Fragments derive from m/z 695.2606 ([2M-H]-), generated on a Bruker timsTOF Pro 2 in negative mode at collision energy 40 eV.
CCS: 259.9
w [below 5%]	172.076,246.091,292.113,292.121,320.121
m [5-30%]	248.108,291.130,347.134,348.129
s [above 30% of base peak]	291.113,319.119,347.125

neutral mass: 348.1335
formula: C18H16N6O2
precursor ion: C36H31N12O4-
fragments: 347.125 C18H15N6O2-
smiles: O=C(NC1CCN(c2ccccc2)C1=O)c1ccc(-c2nnn[nH]2)cc1
